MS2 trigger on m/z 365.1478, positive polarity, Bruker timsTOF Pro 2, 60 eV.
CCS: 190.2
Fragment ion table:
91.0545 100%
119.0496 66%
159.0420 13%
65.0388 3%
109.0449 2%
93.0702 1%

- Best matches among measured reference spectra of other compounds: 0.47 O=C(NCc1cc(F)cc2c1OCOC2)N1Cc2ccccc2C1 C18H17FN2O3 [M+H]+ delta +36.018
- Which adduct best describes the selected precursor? [M+H]+
- Neutral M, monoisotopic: 364.1399
- Molecular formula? C19H19F3N2O2
- Deduce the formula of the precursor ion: C19H20F3N2O2+
- Connectivity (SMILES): Cc1cccc(C(=O)NCCC(=O)NCc2cccc(C(F)(F)F)c2)c1
